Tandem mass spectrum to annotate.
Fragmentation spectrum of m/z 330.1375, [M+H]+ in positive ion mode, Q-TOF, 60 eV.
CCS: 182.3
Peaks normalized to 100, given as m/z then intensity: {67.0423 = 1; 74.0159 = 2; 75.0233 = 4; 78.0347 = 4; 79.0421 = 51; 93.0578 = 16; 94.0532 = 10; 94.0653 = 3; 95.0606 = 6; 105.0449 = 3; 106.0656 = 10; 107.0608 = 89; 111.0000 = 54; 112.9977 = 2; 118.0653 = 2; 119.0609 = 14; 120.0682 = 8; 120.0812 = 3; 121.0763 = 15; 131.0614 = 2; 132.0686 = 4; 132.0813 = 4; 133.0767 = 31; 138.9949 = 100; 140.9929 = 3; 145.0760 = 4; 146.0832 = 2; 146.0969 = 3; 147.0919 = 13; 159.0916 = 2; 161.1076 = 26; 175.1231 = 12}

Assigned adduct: [M+H]+. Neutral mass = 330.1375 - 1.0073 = 329.1302 Da.
Mass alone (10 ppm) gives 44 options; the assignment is C18H20ClN3O, error +2.2 ppm, RDBE 10.
Peak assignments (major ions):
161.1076 C10H13N2+, loss of C8H8ClNO
138.9949 C7H4ClO+, loss of C11H17N3
133.0767 C8H9N2+, loss of C10H12ClNO
121.0763 C7H9N2+, loss of C11H12ClNO
119.0609 C7H7N2+, loss of C11H14ClNO
111.0000 C6H4Cl+, loss of C12H17N3O
107.0608 C6H7N2+, loss of C12H14ClNO
93.0578 C6H7N+, loss of C12H14ClN2O
79.0421 C5H5N+, loss of C13H16ClN2O
Structural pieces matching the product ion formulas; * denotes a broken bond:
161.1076 *C1CCN(c2ccncc2)CC1
138.9949 *C(=O)c1ccccc1Cl
111.0000 *c1ccccc1Cl
79.0421 *c1ccncc1
With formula C18H20ClN3O, the structure that explains the spectrum is O=C(NCC1CCN(c2ccncc2)CC1)c1ccccc1Cl.
